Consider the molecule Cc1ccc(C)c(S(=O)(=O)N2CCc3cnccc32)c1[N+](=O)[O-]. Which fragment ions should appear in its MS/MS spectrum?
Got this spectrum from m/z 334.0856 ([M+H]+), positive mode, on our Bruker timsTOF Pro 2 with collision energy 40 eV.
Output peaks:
92.0508 3 C6H6N+
93.0582 43 C6H7N+
119.0611 100 C7H7N2+
120.0686 40 C7H8N2+
223.1239 12
239.1182 3
Collision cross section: 168.4
